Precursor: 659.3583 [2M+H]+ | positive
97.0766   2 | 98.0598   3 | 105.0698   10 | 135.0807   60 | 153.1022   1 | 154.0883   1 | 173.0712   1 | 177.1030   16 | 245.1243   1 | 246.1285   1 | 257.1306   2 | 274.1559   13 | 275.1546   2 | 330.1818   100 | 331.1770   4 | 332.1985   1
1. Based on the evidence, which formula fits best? C18H23N3O3
2. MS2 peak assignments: 330.1818 C18H24N3O3+, 274.1559 C15H20N3O2+, 177.1030 C10H13N2O+, 135.0807 C9H11O+, 105.0698 C8H9+
3. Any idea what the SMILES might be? c1(C2CCN(C(=O)CC)C2)nc(Cc2cc(C)ccc2OC)no1
4. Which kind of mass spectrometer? Bruker timsTOF Pro 2
5. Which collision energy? stepped 20/40/60 eV
6. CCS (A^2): 244.1
